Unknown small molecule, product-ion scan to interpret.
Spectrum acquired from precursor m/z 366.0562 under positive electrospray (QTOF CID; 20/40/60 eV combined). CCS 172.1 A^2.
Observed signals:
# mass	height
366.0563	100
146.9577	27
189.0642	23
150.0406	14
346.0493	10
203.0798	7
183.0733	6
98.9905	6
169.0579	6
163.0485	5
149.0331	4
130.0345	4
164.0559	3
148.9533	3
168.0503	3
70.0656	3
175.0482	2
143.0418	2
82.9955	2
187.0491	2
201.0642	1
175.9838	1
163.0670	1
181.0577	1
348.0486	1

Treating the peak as [M+H]+ leaves a neutral of 366.0562 - 1.0073 = 365.0489 Da.
At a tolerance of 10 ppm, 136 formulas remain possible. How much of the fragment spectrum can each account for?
C12H13F2N3O6S -1.1 ppm, 100%
C14H18F2NO2PS2 +1.3 ppm, 100%
C13H14F3N3O2S2 +2.7 ppm, 100%
Tied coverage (C13H14F3N3O2S2 / C12H13F2N3O6S). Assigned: C13H14F3N3O2S2 | +2.7 ppm | RDBE 7
Annotated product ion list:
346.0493 C13H14F2N3O2S2+, loss of hydrogen fluoride (FH)
203.0798 C9H10F3N2+, loss of C4H5NO2S2
189.0642 C8H8F3N2+, loss of C5H7NO2S2
183.0733 C9H9F2N2+, loss of C4H6FNO2S2
146.9577 C4H3O2S2+, loss of C9H12F3N3
Cleavage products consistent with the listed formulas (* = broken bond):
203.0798 *CC1CCc2nc(C(F)(F)F)cn2C1
189.0642 *C1CCc2nc(C(F)(F)F)cn2C1
146.9577 *S(=O)(=O)c1cccs1
Taken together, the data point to O=S(=O)(NCC1CCc2nc(C(F)(F)F)cn2C1)c1cccs1 (C13H14F3N3O2S2).
